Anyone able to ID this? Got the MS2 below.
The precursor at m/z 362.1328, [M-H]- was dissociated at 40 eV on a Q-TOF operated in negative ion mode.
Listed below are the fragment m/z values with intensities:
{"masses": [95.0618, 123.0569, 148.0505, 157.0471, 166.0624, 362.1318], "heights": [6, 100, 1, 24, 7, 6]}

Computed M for [M-H]-: 362.1328 + 1.0073 = 363.1401
Of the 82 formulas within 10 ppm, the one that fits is C18H19F2N3O3 (+1.7 ppm, RDBE 10).
Fragment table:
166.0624 C7H8N3O2-, loss of C11H10F2O
157.0471 C8H7F2O-, loss of C10H11N3O2
123.0569 C6H7N2O-, loss of C12H11F2NO2
95.0618 C5H7N2-, loss of C13H11F2NO3
Pieces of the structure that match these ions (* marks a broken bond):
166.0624 *NC(=O)c1c(C)c(C)n[nH]c1=O
157.0471 *Cc1cc(OC(F)F)ccc1*
123.0569 *c1c(C)c(C)n[nH]c1=O
Record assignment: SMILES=Cc1n[nH]c(=O)c(C(=O)NC2CCCc3cc(OC(F)F)ccc32)c1C; formula=C18H19F2N3O3
